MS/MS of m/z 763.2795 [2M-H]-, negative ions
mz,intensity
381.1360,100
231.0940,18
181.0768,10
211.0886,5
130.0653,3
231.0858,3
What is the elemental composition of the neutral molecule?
C20H19FN4O3
Precursor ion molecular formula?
C40H37F2N8O6-
Annotated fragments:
231.0940 C13H12FN2O-
Proposed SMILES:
O=C(NCc1ccnc(O)c1)C1CCOC1c1cnn(-c2ccccc2F)c1
Instrument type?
Bruker timsTOF Pro 2
Energy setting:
20/40/60 eV combined
Collision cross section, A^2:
264.9
